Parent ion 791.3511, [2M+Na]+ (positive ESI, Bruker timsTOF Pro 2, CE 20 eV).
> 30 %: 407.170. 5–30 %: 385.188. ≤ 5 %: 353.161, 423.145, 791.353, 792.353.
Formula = C20H24N4O4
Precursor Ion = C40H48N8NaO8+
Groups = ester; amide; methoxy; urea; benzene ring
Smiles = c1(N2CCNC2=O)cccc(NC(=O)c2[nH]c(C)c(C(=O)OC)c2CCC)c1
